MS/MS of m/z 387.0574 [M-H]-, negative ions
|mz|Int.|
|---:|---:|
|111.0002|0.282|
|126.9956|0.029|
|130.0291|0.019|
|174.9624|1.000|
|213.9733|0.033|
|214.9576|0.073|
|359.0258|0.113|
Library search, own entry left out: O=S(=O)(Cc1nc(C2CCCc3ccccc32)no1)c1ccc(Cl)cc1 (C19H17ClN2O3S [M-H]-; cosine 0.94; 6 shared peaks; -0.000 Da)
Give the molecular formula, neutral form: C19H17ClN2O3S
Propose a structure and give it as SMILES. O=S(=O)(Cc1nc(C2(c3ccccc3)CCC2)no1)c1ccc(Cl)cc1
Instrument: Bruker timsTOF Pro 2
Which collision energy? 40 eV
CCS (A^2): 187.7
